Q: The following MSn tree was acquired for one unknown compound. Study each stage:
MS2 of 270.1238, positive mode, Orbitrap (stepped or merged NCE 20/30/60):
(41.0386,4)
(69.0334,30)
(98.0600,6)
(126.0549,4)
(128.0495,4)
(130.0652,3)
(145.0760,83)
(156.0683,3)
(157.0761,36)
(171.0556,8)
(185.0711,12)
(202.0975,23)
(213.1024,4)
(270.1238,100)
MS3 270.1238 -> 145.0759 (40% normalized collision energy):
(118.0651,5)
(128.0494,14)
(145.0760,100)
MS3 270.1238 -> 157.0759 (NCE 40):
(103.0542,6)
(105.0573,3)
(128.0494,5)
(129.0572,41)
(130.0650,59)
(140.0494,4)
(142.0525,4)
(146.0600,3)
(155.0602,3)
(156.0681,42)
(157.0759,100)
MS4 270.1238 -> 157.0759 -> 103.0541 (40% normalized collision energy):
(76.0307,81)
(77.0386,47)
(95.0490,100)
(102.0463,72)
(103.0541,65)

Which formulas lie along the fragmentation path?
C15H16N3O2+ -(C6H7NO2)-> C9H9N2+
C15H16N3O2+ -(C5H7NO2)-> C10H9N2+ -(C2H2N2)-> C8H7+
1. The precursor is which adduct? [M+H]+
2. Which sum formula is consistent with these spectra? C15H15N3O2
3. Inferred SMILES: O=C(CNC(=O)C1CC1)Nc1cccc2ncccc12
